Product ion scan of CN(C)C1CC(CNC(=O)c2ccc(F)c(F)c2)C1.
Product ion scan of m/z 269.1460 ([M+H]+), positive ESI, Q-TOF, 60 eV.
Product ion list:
strong (>30%): 113.0201 [C6H3F2+]
medium (5-30%): 141.0151 [C7H3F2O+] 141.0268
weak (<5%): 63.0229 [C5H3+] 142.0226 [C7H4F2O+]
